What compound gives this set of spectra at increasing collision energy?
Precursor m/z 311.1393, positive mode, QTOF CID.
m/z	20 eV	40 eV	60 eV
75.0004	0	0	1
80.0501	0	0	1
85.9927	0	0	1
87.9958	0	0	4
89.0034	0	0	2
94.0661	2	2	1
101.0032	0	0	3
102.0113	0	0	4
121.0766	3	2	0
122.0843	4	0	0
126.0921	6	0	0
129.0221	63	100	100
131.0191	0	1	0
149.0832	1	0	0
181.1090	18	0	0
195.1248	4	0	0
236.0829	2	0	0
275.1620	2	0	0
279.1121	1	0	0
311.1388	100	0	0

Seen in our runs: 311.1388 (C13H20ClN6O+) tops the low-energy scan, 129.0221 (C5H6ClN2+) tops the high-energy scan.
{"adduct": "[M+H]+", "fragments": "181.1090 C8H13N4O+; 129.0221 C5H6ClN2+", "formula": "C13H19ClN6O", "smiles": "COC1CN(Cc2c(Cl)cnn2C)CC1c1cn(C)nn1"}
